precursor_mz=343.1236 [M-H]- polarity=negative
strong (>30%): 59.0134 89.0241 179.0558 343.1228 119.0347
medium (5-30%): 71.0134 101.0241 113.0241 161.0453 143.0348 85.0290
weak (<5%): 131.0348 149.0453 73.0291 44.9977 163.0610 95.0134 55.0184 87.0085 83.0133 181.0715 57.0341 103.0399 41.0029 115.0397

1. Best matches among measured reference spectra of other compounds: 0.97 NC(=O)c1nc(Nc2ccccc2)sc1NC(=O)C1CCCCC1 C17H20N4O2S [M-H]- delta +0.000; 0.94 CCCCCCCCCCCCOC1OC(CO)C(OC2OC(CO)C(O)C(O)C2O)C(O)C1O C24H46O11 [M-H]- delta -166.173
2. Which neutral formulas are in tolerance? C15H14F2N8 (-0.2 ppm), C12H24O11 (-2.9 ppm), C12H20F4N4OS (+4.3 ppm), C22H17FN2O (-4.7 ppm); 33 CHNOPSFCl formulas within 5 ppm
3. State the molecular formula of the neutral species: C12H24O11
4. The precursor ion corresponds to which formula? C12H23O11-
5. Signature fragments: 113.0241 = hexuronic-acid or hexose ring fragment; 59.0134 = acetate or sugar cross-ring ion
6. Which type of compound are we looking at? Fatty acyl glycosides
7. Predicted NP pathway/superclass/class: Carbohydrates / Saccharides
8. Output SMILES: OCC(O)C(O)C(OC1OC(CO)C(O)C(O)C1O)C(O)CO
9. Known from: Helianthus annuus
10. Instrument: Orbitrap ID-X
11. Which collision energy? stepped or merged NCE 20/30/60
